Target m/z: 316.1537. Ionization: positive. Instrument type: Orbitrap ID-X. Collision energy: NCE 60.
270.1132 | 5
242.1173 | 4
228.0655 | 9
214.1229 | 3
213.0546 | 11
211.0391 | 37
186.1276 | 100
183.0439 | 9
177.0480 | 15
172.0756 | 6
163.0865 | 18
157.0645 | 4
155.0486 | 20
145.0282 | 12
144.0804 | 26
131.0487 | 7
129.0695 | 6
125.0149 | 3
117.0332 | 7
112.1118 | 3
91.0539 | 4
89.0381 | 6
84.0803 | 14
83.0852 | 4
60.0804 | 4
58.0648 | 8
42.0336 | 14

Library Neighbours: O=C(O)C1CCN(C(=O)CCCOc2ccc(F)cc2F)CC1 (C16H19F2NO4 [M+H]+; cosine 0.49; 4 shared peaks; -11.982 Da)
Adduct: [M+H]+
Formula: C18H21NO4
Fragments: 211.0391 C13H7O3+; 186.1276 C13H16N+; 145.0282 C9H5O2+
Rdbe: 9
Name: ethyl 4-hydroxy-2-methyl-6-oxo-5-phenyl-1-propyl-1,6-dihydro-3-pyridinecarboxylate
Smiles: CCCn1c(C)c(C(=O)OCC)c(O)c(-c2ccccc2)c1=O
